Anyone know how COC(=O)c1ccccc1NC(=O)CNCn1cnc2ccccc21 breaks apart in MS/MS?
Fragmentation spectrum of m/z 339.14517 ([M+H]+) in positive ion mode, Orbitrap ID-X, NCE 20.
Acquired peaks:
strong (>30%): 160.08672 188.08171
medium (5-30%): 131.06023 339.14475
weak (<5%): 119.06019 209.09204
